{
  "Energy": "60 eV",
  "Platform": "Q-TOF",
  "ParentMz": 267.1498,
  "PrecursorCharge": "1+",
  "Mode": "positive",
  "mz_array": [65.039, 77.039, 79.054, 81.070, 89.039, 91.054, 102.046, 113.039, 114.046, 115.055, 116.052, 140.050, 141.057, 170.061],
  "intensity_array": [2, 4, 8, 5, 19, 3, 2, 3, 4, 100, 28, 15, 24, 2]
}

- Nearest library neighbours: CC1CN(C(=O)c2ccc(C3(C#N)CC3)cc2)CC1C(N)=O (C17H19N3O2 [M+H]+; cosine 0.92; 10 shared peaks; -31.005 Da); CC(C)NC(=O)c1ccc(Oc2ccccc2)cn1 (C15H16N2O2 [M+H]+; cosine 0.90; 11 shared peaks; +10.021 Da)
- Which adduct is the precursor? [M+H]+
- Elemental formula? C17H18N2O
- Major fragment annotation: 141.057 C10H7N+; 116.052 C8H6N+; 115.055 C9H7+
- Rings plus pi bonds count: 10
- Structural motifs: amide, nitrile, benzene ring, pyrrolidine
- Compound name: 1-(4-{1-methyl-2-azabicyclo[2.1.1]hexane-2-carbonyl}phenyl)cyclopropane-1-carbonitrile
- Best-matching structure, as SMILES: CC12CC(CN1C(=O)c1ccc(C3(C#N)CC3)cc1)C2
